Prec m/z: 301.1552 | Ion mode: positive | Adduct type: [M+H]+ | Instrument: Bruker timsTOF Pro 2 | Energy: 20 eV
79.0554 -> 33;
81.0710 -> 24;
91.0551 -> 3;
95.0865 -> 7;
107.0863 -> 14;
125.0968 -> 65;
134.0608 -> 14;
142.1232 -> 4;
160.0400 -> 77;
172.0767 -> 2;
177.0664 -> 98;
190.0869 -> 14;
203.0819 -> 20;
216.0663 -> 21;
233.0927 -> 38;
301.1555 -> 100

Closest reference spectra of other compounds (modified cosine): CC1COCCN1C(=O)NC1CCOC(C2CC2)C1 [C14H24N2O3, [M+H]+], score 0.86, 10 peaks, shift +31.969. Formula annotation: C17H20N2O3. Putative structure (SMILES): O=C(NC1CCOC2(CCC2)C1)c1cc2cc(O)ccc2[nH]1.
